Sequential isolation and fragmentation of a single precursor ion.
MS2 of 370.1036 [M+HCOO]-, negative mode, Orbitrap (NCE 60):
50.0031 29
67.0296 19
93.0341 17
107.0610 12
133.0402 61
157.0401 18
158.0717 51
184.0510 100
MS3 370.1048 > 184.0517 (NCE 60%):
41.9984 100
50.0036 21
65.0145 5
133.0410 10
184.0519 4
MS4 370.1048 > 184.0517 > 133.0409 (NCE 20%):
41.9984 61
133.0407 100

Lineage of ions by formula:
C18H16N3O6- -(C8H10O5)-> C10H6N3O- -(C3HN)-> C7H5N2O-
formula	C17H15N3O4
smiles	Cc1ccc(CC(=O)Nc2cccc(-n3ccc(C(=O)O)n3)c2)o1
